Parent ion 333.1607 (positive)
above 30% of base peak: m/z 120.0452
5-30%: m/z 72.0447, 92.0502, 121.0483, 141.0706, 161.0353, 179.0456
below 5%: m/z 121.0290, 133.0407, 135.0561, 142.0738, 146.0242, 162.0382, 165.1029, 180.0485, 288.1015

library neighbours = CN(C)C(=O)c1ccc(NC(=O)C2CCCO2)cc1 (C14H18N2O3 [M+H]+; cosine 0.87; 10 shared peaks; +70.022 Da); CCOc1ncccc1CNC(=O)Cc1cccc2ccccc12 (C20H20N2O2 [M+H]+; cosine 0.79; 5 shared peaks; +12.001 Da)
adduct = [M+H]+
formula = C21H20N2O2
fragments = 288.1015 C19H14NO2+; 146.0242 C8H4NO2+; 141.0706 C11H9+; 120.0452 C7H6NO+; 92.0502 C6H6N+; 72.0447 C3H6NO+
rdbe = 13
smiles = CN(C)C(=O)c1ccc(NC(=O)Cc2cccc3ccccc23)cc1
instrument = Bruker timsTOF Pro 2
collision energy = 40 eV
ccs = 188.9
